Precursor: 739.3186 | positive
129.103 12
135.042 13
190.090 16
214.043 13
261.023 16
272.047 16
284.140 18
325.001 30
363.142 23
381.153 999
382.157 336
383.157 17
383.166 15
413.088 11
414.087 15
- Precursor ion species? [2M+Na]+
- Elemental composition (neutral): C18H22N4O4
- Annotated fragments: 381.153 C18H22N4NaO4+
- Structure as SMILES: COc1cccc(C(=O)NCC(=O)Nc2cnn(CC3CCCO3)c2)c1
- Instrument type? Bruker timsTOF Pro 2
- Collision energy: 60 eV
- Collision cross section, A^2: 260.6
